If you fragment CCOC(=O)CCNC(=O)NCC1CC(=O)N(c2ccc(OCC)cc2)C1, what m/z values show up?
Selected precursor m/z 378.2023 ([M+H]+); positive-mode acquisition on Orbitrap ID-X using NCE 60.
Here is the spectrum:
261.1236  1000 <C14H17N2O3+> | 137.0835  762 <C8H11NO+> | 98.0599  499 <C5H8NO+> | 72.0442  444 <C3H6NO+> | 218.1178  411 <C13H16NO2+> | 150.0913  389 <C9H12NO+> | 109.0522  249 <C6H7NO+> | 118.0861  238 <C5H12NO2+> | 96.0443  190 <C5H6NO+> | 55.0542  187 <C4H7+> | 55.0178  172 <C3H3O+> | 235.1446  158 <C13H19N2O2+> | 108.0443  149 <C6H6NO+> | 216.1022  144 <C13H14NO2+> | 138.0913  118 <C8H12NO+> | 122.0601  107 <C7H8NO+>
